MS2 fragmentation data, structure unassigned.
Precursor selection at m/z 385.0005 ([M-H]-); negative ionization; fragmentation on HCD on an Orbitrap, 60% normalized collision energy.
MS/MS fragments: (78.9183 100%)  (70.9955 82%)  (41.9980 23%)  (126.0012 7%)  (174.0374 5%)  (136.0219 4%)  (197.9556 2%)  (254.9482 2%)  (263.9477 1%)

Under [M-H]-, neutral M equals 385.0005 + 1.0073 = 386.0078 Da.
The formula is C18H15BrN2OS (-2.8 ppm, RDBE 12).
Main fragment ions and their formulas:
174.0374 C10H8NS-, loss of C8H6BrNO
78.9183 Br-, loss of C18H14N2OS; bromide
41.9980 CNO-, loss of C17H14BrNS; cyanate
Structure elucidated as Cc1nc(-c2ccccc2)sc1CNC(=O)c1cccc(Br)c1; its formula is C18H15BrN2OS.
